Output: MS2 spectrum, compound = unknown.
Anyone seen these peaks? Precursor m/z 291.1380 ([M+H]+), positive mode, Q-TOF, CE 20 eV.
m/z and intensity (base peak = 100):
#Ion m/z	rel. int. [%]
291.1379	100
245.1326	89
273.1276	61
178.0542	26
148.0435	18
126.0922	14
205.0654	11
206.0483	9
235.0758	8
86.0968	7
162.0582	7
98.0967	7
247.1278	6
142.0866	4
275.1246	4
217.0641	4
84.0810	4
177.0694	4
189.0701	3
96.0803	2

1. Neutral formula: C12H22N2O4S
2. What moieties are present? carboxylic acid; sulfonamide; piperidine; pyrrolidine
3. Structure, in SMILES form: CC1CN(S(=O)(=O)N2CCCC2C)CCC1C(=O)O
